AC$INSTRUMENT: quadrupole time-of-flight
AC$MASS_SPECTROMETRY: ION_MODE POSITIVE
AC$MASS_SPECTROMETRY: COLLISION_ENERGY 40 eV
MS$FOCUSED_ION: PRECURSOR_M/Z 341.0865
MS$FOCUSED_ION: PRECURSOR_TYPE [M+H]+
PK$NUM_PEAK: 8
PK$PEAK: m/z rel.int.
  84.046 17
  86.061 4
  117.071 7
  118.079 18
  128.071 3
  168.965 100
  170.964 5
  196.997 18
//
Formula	C15H21BrN2O2
Smiles	CCC(NC(=O)CC1CNCCO1)c1ccc(Br)cc1
